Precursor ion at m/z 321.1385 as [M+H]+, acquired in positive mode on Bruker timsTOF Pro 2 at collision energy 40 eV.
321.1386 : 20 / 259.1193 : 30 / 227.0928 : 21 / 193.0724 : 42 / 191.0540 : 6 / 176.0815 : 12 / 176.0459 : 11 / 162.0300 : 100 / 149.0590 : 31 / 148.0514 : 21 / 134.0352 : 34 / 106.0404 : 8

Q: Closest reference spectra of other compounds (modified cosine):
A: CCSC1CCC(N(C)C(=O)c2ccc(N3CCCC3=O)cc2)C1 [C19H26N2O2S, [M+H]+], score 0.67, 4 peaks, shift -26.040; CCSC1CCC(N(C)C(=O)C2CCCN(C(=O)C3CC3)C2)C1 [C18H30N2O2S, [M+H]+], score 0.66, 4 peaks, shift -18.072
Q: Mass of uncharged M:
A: 320.1307
Q: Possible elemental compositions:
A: C15H20N4O2S (+1.6 ppm), C12H21FN4O3S (-1.9 ppm), C16H21N2O3P (+7.0 ppm); 47 CHNOPSFCl formulas within 10 ppm
Q: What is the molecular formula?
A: C15H20N4O2S
Q: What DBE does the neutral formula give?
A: 8
Q: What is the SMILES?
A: c1(=O)cc(C(=O)NC2CCCC2SCC)c2c(ncn2C)[nH]1
